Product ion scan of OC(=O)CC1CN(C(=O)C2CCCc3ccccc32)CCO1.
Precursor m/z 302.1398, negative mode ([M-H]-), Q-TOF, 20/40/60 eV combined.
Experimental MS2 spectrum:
strong (>30%): 131.0866 144.0665 175.0760 302.1393
weak (<5%): 100.0761 218.1193 258.1511
